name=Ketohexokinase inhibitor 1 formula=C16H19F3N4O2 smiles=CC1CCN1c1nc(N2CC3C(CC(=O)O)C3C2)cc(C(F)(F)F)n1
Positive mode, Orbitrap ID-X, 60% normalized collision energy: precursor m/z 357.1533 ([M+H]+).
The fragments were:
[53.038, 359] / [55.054, 192] / [79.054, 542] / [81.033, 482] / [191.054, 594] / [203.054, 471] / [217.070, 186] / [255.086, 999]
